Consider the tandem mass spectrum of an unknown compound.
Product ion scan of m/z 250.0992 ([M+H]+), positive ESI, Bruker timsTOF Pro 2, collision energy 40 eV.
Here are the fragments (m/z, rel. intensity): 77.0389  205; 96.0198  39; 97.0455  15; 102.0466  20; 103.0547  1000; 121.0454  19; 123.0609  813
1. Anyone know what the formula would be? C12H12FN3O2
2. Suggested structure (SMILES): COC(=O)c1ncn(CCc2ccccc2F)n1
